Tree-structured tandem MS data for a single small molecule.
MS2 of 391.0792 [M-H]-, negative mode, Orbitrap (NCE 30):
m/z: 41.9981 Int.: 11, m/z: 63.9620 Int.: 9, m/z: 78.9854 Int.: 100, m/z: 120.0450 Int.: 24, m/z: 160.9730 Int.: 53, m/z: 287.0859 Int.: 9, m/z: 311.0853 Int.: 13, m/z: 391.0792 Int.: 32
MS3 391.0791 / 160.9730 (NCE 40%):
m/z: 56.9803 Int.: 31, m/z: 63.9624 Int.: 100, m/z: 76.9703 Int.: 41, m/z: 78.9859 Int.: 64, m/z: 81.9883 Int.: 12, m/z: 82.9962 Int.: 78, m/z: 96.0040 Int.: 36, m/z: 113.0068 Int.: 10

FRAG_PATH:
C18H19N2O4S2-, minus C13H14N2O2 gives C5H5O2S2-
FORMULA	C18H20N2O4S2
SMILES	O=S(C)(=O)c1csc(C(=O)N2CCC(NC(=O)c3ccccc3)CC2)c1
